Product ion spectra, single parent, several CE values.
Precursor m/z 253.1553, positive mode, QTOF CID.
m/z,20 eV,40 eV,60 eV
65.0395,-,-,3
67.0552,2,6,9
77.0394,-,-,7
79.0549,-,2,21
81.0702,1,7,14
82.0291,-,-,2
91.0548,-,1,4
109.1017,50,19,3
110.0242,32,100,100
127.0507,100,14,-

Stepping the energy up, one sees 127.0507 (C5H7N2O2+) lose its lead to 110.0242 (C5H4NO2+).
Precursor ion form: [M+H]+. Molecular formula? C13H20N2O3. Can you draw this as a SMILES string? C1CCC(C)(C)C1(CO)NC(=O)c1nocc1C.
